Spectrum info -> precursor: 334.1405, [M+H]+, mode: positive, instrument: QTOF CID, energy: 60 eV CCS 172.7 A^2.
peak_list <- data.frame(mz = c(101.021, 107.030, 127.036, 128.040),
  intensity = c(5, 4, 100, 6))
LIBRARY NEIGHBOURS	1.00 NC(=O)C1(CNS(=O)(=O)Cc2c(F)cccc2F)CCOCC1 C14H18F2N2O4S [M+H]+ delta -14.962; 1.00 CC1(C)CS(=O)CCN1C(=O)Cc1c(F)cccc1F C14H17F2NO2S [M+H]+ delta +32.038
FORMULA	C14H21F2N3O2S
PRECURSOR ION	C14H22F2N3O2S+
RDBE	5
GROUPS	tertiary amine; sulfonamide; benzene ring; piperidine; aryl fluoride
SMILES	CN(C)S(=O)(=O)NC1CCCN(Cc2c(F)cccc2F)C1
